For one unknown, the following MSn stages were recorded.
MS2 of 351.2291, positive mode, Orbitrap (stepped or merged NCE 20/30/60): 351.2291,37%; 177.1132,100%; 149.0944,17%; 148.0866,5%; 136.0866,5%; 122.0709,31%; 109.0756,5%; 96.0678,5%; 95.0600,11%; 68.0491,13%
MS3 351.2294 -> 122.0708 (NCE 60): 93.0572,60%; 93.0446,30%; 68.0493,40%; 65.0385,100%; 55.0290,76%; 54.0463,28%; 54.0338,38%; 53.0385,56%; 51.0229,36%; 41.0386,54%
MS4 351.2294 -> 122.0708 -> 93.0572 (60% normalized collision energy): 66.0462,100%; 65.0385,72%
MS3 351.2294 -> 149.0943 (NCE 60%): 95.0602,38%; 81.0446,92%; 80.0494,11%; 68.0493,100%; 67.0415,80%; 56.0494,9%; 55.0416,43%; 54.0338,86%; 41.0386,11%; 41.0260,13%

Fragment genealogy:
C20H27N6+ -(C14H19N3)-> C6H8N3+ -(HN2)-> C6H7N+
C20H27N6+ -(C12H16N3)-> C8H11N3+
Give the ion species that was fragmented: [M+H]+. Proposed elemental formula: C20H26N6. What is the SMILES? CC(C)(C)c1nc2ccccc2n1C1CN(Cc2nnc3n2CCC3)C1. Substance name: 2-tert-butyl-1-[1-({5H,6H,7H-pyrrolo[2,1-c][1,2,4]triazol-3-yl}methyl)azetidin-3-yl]-1H-1,3-benzodiazole.
